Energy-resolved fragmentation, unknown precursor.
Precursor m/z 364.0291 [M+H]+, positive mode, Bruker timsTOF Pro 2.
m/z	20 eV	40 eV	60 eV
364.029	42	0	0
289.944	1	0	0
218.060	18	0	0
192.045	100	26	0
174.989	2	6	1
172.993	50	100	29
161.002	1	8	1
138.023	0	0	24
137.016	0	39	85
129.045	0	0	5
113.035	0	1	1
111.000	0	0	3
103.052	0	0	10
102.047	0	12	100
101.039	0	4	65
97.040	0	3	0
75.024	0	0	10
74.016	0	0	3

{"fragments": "218.060 C7H12N3O3S+; 172.993 C8H7Cl2+; 137.016 C8H6Cl+; 102.047 C8H6+; 101.039 C8H5+; 75.024 C6H3+", "formula": "C13H15Cl2N3O3S", "smiles": "Cc1onc(N)c1S(=O)(=O)N(C)C(C)c1ccc(Cl)cc1Cl"}
